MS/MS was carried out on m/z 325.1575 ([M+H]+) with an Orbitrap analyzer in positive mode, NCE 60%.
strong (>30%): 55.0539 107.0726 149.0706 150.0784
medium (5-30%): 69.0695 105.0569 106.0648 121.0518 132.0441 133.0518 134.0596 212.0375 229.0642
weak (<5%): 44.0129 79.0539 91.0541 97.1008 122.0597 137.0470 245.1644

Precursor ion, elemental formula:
C16H25N2O3S+
Annotated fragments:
150.0784 C8H10N2O+, 149.0706 C8H9N2O+, 133.0518 C8H7NO+, 107.0726 C7H9N+, 55.0539 C4H7+
Give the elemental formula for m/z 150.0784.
C8H10N2O+
What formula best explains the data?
C16H24N2O3S
What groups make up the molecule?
amide, aniline nitrogen, sulfonamide, benzene ring
In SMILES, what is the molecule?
CN(c1ccc(C(=O)NC2CCCCCC2)cc1)S(C)(=O)=O
